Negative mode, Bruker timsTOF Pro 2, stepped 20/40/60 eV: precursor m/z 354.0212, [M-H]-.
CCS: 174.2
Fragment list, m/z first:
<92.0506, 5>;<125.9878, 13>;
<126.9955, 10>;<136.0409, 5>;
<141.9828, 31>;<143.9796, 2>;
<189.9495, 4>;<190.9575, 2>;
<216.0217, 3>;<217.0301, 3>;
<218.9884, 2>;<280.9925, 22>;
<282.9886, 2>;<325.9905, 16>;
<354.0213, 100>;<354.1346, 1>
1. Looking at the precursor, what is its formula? C15H13ClNO5S-
2. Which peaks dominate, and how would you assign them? 325.9905 C13H9ClNO5S-, 189.9495 C6H3ClO3S-, 136.0409 C7H6NO2-, 126.9955 C6H4ClO-, 92.0506 C6H6N-
3. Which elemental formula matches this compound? C15H14ClNO5S
4. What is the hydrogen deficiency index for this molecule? 9
5. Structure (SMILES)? CCOc1ccc(Cl)cc1S(=O)(=O)Nc1cccc(C(=O)O)c1
6. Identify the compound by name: 3-(5-chloro-2-ethoxybenzenesulfonamido)benzoic acid
